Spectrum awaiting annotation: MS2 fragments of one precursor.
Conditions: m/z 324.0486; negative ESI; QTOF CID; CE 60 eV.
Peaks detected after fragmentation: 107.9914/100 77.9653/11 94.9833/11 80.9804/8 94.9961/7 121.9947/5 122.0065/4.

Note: [M-H]- assumed; M = 324.0486 + 1.0073 = 325.0559 Da.
At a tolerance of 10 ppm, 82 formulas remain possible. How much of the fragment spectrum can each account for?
C13H15N3O3S2 +1.2 ppm, 100%
C10H16FN3O4S2 -2.3 ppm, 100%
C8H10F3N7O2S -3.1 ppm, 100%
C11H20NO4PS2 -3.9 ppm, 100%
Candidate C13H15N3O3S2 preferred (+1.2 ppm, RDBE 8); candidates such as C10H16FN3O4S2 achieve the same coverage only with more heteroatom kinds.
Fragment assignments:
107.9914 C5H2NS-, loss of C8H12N2O3S
80.9804 C4HS-, loss of C9H13N3O3S
77.9653 NO2S-, loss of C13H14N2OS
The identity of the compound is Cc1noc(C)c1CC(C)NS(=O)(=O)c1ccc(C#N)s1, formula C13H15N3O3S2.
